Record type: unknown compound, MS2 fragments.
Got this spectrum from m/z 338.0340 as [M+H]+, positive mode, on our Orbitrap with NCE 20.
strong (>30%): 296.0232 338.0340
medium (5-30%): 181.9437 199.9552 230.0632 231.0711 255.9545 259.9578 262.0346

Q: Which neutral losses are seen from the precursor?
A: C2H2O (ketene) to 296.0232
Q: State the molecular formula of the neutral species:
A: C15H15NO2S3
Q: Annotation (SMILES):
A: c1cc2c(cc1OC)N(C(C)=O)C(C)(C)c1ssc(=S)c1-2
